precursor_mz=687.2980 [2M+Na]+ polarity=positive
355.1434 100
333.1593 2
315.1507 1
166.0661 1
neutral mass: 332.1536
formula: C18H21FN2O3
groups: amide; alcohol; aniline nitrogen; benzene ring; aryl fluoride
smiles: CCOc1ccc(NC(=O)c2ccc(N(C)C)cc2F)cc1CO
name: 4-(dimethylamino)-N-[4-ethoxy-3-(hydroxymethyl)phenyl]-2-fluorobenzamide
instrument: Bruker timsTOF Pro 2
collision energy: stepped 20/40/60 eV
ccs: 264.7
